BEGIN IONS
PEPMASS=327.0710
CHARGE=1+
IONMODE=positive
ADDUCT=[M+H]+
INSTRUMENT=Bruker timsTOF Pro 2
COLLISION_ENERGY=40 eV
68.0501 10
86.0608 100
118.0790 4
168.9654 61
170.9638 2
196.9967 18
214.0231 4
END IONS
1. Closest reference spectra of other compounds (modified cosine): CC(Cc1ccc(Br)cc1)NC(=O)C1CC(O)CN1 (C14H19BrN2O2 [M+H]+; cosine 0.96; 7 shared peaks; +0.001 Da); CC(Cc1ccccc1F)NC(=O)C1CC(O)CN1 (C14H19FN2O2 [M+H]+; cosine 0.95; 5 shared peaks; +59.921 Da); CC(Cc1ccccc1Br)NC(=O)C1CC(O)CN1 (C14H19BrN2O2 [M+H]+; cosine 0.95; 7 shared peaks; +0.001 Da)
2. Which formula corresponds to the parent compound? C14H19BrN2O2
3. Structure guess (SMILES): CC(Cc1cccc(Br)c1)NC(=O)C1CC(O)CN1
